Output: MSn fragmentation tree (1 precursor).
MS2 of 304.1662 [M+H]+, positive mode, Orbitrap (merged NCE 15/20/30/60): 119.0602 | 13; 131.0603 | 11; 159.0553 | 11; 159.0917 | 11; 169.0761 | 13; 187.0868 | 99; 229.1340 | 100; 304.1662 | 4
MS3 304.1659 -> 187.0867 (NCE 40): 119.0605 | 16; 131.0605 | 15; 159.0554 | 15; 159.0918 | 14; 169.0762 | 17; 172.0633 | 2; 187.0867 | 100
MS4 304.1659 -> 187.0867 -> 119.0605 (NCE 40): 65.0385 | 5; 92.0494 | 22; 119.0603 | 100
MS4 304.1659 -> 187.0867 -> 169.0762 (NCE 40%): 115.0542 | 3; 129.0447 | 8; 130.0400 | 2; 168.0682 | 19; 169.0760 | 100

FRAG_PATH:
C16H22N3O3+ -(C5H11NO2)-> C11H11N2O+ -(C4H4O)-> C7H7N2+
C16H22N3O3+ -(C5H11NO2)-> C11H11N2O+ -(H2O)-> C11H9N2+
Deduce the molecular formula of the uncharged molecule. C16H21N3O3
Compound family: Organoheterocyclic compounds > Diazanaphthalenes > Benzodiazines
Compound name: Bamaquimast
Proposed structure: CCCn1c(=O)c(CCCOC(=O)NC)nc2ccccc21
